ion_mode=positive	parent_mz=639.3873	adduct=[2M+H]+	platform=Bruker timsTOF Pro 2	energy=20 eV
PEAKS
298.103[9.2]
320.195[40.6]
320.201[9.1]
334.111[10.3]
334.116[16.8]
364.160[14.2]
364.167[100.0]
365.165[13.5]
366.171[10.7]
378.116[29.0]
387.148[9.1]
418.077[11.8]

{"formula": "C17H25N3O3", "smiles": "CC(=O)NCC(=O)NCC(=O)NC(C)Cc1ccc(C)cc1C"}
